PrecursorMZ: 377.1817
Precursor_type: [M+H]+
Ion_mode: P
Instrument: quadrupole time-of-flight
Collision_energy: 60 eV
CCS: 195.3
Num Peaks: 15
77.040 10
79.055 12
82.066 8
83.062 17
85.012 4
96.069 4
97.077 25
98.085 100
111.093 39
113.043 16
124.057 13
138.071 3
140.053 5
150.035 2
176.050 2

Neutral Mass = 376.1733
Precursor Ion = C19H26FN4OS+
Fragments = 111.093 C6H11N2+, 98.085 C5H10N2+, 97.077 C5H9N2+
Formula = C19H25FN4OS
Rdbe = 9
Groups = amide, tertiary amine, benzene ring, piperazine, thiazole, aryl fluoride
Smiles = CC(C)c1cnc(CN2CCN(CC(=O)Nc3ccccc3F)CC2)s1
